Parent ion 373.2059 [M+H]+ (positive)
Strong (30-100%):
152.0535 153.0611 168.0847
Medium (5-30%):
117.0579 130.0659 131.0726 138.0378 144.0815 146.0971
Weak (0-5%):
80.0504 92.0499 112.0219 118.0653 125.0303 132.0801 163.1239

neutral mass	372.1984
candidate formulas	C20H28N4OS (+0.6 ppm), C15H31F2N2O4P (-0.9 ppm), C11H29ClN8O4 (-3.8 ppm), C15H28F4N4S (+4.1 ppm); 57 CHNOPSFCl formulas within 10 ppm
formula	C20H28N4OS
smiles	CC(NC(=O)N1CCC(c2ccncc2)CC1)c1nc(C(C)(C)C)cs1
instrument	Bruker timsTOF Pro 2
collision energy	60 eV
ccs	198.2
